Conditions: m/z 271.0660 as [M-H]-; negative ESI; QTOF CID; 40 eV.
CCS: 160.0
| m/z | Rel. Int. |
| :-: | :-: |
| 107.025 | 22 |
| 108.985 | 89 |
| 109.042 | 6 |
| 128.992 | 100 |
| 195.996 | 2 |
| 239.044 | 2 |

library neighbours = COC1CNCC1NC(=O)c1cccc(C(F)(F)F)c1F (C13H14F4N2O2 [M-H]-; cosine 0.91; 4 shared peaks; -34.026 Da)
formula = C12H14ClFN2O2
smiles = COC1CNCC1NC(=O)c1ccc(Cl)c(F)c1
name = 4-chloro-3-fluoro-N-(4-methoxypyrrolidin-3-yl)benzamide
